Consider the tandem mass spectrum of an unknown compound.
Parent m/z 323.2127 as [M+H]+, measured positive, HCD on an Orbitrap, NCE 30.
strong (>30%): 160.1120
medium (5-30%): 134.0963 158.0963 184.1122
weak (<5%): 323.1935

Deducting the [M+H]+ adduct from the precursor gives 323.2127 - 1.0073 = 322.2054 Da.
Accurate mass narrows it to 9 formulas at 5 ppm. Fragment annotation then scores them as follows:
C18H27FN2O2 -0.7 ppm, 96%
C21H26N2O +2.8 ppm, 100%
C11H27FN8S -2.9 ppm, 4%
C11H24F2N8O +4.1 ppm, 4%
best_formula=C21H26N2O ppm_error=+2.8 rdbe=10
Explaining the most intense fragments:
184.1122 C13H14N+, loss of C8H13NO
160.1120 C11H14N+, loss of C10H13NO
158.0963 C11H12N+, loss of C10H15NO
134.0963 C9H12N+, loss of C12H15NO
Fragments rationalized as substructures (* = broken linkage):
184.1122 *CC(*)Cn1c(C)c(C)c2ccccc21
160.1120 *Cn1c(C)c(C)c2ccccc21
158.0963 *Cn1c(C)c(C)c2ccccc21
134.0963 *CNc1ccc(C)c(C)c1
Candidate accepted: Cc1ccc(NCC(O)Cn2c(C)c(C)c3ccccc32)cc1C, C21H26N2O.
